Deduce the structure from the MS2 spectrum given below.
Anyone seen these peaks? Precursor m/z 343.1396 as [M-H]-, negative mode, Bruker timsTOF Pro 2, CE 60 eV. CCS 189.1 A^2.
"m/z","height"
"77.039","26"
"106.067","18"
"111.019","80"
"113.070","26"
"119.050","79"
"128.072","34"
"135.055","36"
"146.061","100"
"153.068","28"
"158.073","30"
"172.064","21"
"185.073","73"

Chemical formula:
C17H20N4O4
Output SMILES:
C1CCN(C(=O)c2ccccc2)C1(C)C(=O)NCCc1nc(=O)o[nH]1
